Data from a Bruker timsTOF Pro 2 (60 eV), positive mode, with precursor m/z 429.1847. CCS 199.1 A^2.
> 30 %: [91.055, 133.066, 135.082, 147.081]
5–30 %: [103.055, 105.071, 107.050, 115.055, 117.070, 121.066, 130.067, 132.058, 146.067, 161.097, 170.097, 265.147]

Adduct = [M+H]+
Formula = C23H28N2O4S
Smiles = COc1ccc(C2(C(=O)N3CCc4c(cccc4S(=O)(=O)N(C)C)C3)CCC2)cc1
